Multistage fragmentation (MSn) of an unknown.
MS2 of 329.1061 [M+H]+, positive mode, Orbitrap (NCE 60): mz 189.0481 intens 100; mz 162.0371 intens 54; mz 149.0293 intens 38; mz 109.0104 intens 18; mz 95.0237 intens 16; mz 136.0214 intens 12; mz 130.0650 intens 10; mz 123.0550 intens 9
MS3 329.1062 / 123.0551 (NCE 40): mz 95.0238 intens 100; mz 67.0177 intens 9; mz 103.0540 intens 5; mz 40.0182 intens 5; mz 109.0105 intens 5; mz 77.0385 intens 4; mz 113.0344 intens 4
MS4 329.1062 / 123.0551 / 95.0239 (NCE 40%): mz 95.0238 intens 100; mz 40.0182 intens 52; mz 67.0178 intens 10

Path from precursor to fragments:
C16H17N4O2S+, minus C10H10N2OS gives C6H7N2O+, minus C2H4 gives C4H3N2O+
FORMULA	C16H16N4O2S
SMILES	CCn1nccc1C(=O)OC1CN(c2nc3ccccc3s2)C1
